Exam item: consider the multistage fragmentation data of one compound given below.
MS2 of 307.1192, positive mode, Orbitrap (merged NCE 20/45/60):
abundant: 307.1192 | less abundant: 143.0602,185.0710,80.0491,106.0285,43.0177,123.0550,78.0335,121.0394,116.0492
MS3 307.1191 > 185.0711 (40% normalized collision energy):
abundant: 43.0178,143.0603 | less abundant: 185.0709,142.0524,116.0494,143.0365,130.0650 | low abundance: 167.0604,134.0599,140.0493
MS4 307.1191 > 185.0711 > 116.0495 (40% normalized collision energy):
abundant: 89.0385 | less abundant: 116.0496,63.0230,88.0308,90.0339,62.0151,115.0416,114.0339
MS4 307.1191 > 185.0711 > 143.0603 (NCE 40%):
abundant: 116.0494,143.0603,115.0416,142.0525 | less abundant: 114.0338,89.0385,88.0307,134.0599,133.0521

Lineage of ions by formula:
C17H15N4O2+ -(C6H6N2O)-> C11H9N2O+ -(C3H3NO)-> C8H6N+
C17H15N4O2+ -(C6H6N2O)-> C11H9N2O+ -(C2H2O)-> C9H7N2+
{"adduct": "[M+H]+", "formula": "C17H14N4O2", "smiles": "N(=Cc1c[nH]c2ccc(C(C)=O)cc12)NC(=O)c1ccncc1"}
